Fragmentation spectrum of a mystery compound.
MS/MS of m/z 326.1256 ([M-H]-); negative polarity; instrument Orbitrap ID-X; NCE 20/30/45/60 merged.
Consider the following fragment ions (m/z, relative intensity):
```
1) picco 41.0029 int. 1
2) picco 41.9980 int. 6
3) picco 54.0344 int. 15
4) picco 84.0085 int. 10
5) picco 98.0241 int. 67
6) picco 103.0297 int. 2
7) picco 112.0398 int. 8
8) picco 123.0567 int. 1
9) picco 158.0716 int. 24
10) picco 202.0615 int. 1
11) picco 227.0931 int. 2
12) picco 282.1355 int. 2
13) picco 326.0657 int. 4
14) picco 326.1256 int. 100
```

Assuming [M-H]-, subtracting the adduct gives 326.1256 + 1.0073 = 327.1329 Da for the neutral.
Of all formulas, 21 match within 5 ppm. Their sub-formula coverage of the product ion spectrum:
C16H17N5O3 -0.8 ppm, 99%
C8H19ClFN9O2 -1.7 ppm, 98%
C10H18N9O2P +2.4 ppm, 99%
C9H23ClN7O2P -3.2 ppm, 81%
C13H18FN5O4 -4.3 ppm, 99%
Coverage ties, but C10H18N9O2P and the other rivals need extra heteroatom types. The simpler C16H17N5O3 is right (-0.8 ppm; RDBE 11).
Given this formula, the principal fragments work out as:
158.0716 C9H8N3-, loss of C7H8N2O3
112.0398 C5H6NO2-, loss of C11H10N4O
98.0241 C4H4NO2-, loss of C12H12N4O
84.0085 C3H2NO2-, loss of C13H14N4O
54.0344 C3H4N-, loss of C13H12N4O3
41.9980 CNO-, loss of C15H16N4O2; cyanate
Putative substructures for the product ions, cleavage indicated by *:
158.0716 *c1cc(-c2cccnc2)nn1C
112.0398 *CN1C(=O)CCC1=O
98.0241 *N1C(=O)CCC1=O
In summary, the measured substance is Cn1nc(-c2cccnc2)cc1CNC(=O)CN1C(=O)CCC1=O, of composition C16H17N5O3.
